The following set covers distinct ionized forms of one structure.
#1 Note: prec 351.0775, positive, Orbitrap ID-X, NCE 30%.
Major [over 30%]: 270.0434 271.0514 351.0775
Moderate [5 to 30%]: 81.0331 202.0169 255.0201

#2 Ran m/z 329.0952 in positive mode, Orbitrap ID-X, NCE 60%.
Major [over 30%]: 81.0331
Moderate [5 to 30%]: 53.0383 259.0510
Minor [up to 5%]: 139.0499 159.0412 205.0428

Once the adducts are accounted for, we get 328.0883 from 351.0775 as [M+Na]+, 328.0879 from 329.0952 as [M+H]+.
{"formula": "C17H16N2O3S", "fragments": "from the [M+H]+ precursor, 81.0331 C5H5O+; 53.0383 C4H5+", "smiles": "COc1cccc2sc(N(Cc3ccco3)C(=O)C3CC3)nc12"}
